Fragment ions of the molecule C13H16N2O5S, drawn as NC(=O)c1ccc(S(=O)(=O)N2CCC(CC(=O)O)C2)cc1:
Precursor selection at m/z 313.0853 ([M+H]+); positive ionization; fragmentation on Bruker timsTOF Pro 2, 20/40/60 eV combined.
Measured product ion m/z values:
above 30% of base peak:
103.0182 [C7H3O+]	120.0451 [C7H6NO+]	251.0492 [C11H11N2O3S+]	295.0752 [C13H15N2O4S+]
5-30%:
75.0237 [C6H3+]	92.0502 [C6H6N+]	184.0073 [C7H6NO3S+]	278.0483 [C13H12NO4S+]	296.0591 [C13H14NO5S+]
below 5%:
82.0661 [C5H8N+]	83.0730 [C5H9N+]	227.0489 [C9H11N2O3S+]
Collision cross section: 168.0
